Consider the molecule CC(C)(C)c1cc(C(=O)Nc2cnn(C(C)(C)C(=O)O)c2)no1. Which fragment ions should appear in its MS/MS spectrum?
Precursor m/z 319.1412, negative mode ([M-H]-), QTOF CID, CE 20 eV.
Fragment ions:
<masses>124.0767 190.0985 191.0704 194.0569 207.1146 232.1455 233.1078 248.1411 319.1418</masses>
<heights>35 4 4 2 3 6 4 42 100</heights>
<ann>"C7H10NO-" "" "" "C8H8N3O3-" "" "" "" "" "C15H19N4O4-"</ann>
